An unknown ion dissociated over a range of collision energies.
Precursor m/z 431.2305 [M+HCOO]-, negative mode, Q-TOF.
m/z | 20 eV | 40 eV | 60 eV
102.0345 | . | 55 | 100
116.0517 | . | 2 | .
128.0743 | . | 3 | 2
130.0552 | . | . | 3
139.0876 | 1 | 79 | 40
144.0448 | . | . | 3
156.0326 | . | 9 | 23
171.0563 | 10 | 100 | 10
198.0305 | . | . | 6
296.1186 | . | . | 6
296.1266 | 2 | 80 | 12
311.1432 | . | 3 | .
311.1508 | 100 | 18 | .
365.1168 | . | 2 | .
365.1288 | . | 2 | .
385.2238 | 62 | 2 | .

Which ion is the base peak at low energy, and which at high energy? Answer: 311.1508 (C17H19N4O2-) and 102.0345 (C7H4N-), respectively.
FRAGMENTS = 385.2238 C21H29N4O3-, 311.1508 C17H19N4O2-, 171.0563 C10H7N2O-, 156.0326 C9H4N2O-, 139.0876 C7H11N2O-, 102.0345 C7H4N-
FORMULA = C21H30N4O3
SMILES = CN(Cc1ccc(C#N)cc1)C(=O)NCC1CCCCN1C(=O)OC(C)(C)C
